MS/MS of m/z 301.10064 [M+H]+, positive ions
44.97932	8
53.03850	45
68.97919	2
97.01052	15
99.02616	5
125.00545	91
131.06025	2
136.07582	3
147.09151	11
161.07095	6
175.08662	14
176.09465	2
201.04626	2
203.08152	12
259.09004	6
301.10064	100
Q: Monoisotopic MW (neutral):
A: 300.0932
Q: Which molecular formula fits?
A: C16H16N2O2S
Q: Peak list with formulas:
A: 259.09004 C14H15N2OS+; 203.08152 C11H11N2O2+; 175.08662 C10H11N2O+; 161.07095 C9H9N2O+; 147.09151 C9H11N2+; 125.00545 C6H5OS+; 99.02616 C5H7S+; 97.01052 C5H5S+
Q: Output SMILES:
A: CN1C(=O)CCc2cc(NC(=O)c3sccc3C)ccc21
Q: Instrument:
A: Orbitrap ID-X, MSn scans merged into one pseudo-MS2
Q: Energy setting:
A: stepped or merged NCE 20/40/45/60
